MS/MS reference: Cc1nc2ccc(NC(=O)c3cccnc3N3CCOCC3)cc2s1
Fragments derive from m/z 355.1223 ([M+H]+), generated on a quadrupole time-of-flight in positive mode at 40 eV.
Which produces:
> 30 %:
145.0765 [C9H9N2+] 161.0714 [C9H9N2O+]
5–30 %:
92.0500 121.0766 [C7H9N2+] 133.0764 [C8H9N2+] 191.0277 [C9H7N2OS+] 191.0818 [C10H11N2O2+] 355.1224 [C18H19N4O2S+]
≤ 5 %:
147.0559 [C8H7N2O+] 163.0873 [C9H11N2O+] 165.0485 [C8H9N2S+] 173.0715 [C10H9N2O+]
Collision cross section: 188.8
